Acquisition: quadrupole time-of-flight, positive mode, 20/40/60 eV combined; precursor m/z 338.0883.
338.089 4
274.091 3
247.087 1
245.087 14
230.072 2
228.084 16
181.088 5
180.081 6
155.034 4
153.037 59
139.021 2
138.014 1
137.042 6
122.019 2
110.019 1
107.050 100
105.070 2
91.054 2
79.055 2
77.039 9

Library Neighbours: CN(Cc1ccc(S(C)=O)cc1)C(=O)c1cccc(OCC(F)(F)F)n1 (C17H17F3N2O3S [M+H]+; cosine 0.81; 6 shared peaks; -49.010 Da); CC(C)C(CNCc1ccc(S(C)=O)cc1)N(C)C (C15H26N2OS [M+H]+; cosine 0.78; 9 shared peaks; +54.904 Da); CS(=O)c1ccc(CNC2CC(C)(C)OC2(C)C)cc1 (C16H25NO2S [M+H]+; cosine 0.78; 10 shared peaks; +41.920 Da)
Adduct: [M+H]+
Neutral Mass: 337.0806
Candidate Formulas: C16H11N5O4 (-0.2 ppm), C16H19NO3S2 (+1.2 ppm), C16H14ClF2N3O (+5.0 ppm); 80 CHNOPSFCl formulas within 10 ppm
Formula: C16H19NO3S2
Fragments: 245.087 C14H15NOS+, 228.084 C14H14NS+, 180.081 C13H10N+, 153.037 C8H9OS+, 137.042 C8H9S+, 77.039 C6H5+
Diagnostic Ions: 77.039 = phenyl
Smiles: CCS(=O)(=O)c1ccccc1NCc1ccc(S(C)=O)cc1
Name: 2-(ethanesulfonyl)-N-[(4-methanesulfinylphenyl)methyl]aniline
